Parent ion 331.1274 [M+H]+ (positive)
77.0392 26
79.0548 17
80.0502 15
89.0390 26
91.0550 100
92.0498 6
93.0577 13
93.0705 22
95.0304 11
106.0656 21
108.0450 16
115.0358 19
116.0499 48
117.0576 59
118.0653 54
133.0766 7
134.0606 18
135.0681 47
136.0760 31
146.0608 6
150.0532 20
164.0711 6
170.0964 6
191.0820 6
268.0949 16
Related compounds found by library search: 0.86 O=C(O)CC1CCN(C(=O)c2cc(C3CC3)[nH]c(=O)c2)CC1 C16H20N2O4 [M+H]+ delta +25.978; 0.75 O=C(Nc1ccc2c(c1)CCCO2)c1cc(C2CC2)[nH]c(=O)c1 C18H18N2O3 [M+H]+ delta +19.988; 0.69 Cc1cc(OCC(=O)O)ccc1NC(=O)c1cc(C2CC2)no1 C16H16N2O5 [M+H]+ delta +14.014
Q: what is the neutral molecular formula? C15H17F3N2O3
Parent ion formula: C15H18F3N2O3+
RDB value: 7
Please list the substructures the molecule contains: amide, alcohol, pyridine, piperidine, trifluoromethyl
Inferred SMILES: O=C(c1cc(C2CC2)[nH]c(=O)c1)N1CCC(O)(C(F)(F)F)CC1
Instrument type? Bruker timsTOF Pro 2
Energy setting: 60 eV
